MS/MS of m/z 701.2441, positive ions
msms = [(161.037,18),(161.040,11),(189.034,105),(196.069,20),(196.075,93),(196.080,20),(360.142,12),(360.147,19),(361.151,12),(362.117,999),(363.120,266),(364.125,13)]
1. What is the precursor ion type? [2M+Na]+
2. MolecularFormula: C20H18FNO3
3. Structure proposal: c1cccc2c1CC1C(C(=O)NC(C(=O)O)c3ccc(F)c(C)c3)C21
4. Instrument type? Bruker timsTOF Pro 2
5. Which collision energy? 40 eV
6. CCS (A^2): 274.4
